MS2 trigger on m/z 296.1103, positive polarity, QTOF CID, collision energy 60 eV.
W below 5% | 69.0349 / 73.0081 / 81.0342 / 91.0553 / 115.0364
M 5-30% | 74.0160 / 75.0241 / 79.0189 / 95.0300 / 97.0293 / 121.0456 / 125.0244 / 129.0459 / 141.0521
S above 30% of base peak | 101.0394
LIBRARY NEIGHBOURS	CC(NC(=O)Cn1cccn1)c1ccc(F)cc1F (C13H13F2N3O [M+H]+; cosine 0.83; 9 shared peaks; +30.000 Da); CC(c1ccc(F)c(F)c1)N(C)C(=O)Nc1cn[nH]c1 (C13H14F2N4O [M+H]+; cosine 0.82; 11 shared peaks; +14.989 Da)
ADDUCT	[M+H]+
NEUTRAL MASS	295.1020
FORMULA	C15H15F2NO3
FRAGMENTS	141.0521 C8H7F2+; 125.0244 C6H5O3+
GROUPS	carboxylic acid; tertiary amine; benzene ring; furan; aryl fluoride
SMILES	CC(c1cc(F)ccc1F)N(C)Cc1ccc(C(=O)O)o1
